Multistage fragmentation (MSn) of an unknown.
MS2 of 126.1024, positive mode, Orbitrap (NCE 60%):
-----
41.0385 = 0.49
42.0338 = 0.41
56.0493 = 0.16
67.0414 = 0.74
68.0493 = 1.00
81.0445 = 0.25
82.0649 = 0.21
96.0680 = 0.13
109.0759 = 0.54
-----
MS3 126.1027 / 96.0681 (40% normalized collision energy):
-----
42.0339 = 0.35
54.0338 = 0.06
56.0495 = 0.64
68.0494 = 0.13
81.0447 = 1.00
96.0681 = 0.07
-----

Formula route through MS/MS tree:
C6H12N3+, minus CH4N gives C5H8N2+
- Selected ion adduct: [M+H]+
- Neutral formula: C6H11N3
- Structure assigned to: 1-Methylhistamine
- Give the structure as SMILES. Cn1cnc(CCN)c1
